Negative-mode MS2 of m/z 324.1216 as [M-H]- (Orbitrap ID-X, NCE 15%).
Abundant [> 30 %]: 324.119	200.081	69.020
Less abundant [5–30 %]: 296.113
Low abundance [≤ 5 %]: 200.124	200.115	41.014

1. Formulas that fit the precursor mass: C15H15N7O2 (+0.5 ppm), C7H16F5N7O2 (+1.0 ppm), C13H25FNO3PS (+3.7 ppm), C14H28ClNOS2 (-3.7 ppm), C14H19F4NO3 (-3.8 ppm); 25 CHNOPSFCl formulas within 5 ppm
2. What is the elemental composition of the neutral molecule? C15H15N7O2
3. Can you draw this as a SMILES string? Cn1ccnc1C(=O)c1ccc(NC(=O)CCn2cnnn2)cc1
